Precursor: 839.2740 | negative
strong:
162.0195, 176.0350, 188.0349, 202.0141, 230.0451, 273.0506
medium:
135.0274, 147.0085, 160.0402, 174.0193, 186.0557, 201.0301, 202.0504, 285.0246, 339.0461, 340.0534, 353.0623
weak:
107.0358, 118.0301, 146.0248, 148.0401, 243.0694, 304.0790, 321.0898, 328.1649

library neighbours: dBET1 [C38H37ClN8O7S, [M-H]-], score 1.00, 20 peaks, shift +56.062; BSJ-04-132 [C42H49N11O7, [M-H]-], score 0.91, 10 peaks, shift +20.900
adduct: [M-H]-
formula: C42H45ClN8O7S
fragments: 176.0350 C9H6NO3-; 162.0195 C8H4NO3-; 160.0402 C9H6NO2-; 148.0401 C8H6NO2-; 147.0085 C8H3O3-
name: dBET6
smiles: Cc1sc2c(c1C)C(c1ccc(Cl)cc1)=NC(CC(=O)NCCCCCCCCNC(=O)COc1cccc3c1C(=O)N(C1CCC(=O)NC1=O)C3=O)c1nnc(C)n1-2
instrument: Orbitrap ID-X
collision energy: 60% (normalized)
